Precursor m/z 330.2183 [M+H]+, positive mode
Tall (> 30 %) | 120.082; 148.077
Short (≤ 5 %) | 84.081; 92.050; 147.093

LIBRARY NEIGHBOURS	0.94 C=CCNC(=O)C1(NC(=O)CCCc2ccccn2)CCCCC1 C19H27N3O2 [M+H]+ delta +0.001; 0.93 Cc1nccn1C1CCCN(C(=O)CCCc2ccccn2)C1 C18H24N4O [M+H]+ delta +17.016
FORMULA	C19H27N3O2
FRAGMENTS	148.077 C9H10NO+; 147.093 C9H11N2+; 120.082 C8H10N+
SMILES	O=C(CCCc1ccccn1)NC1(C(=O)NCC2CC2)CCCC1
NAME	N-(cyclopropylmethyl)-1-[4-(pyridin-2-yl)butanamido]cyclopentane-1-carboxamide
INSTRUMENT	Bruker timsTOF Pro 2
COLLISION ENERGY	40 eV
CCS	181.7
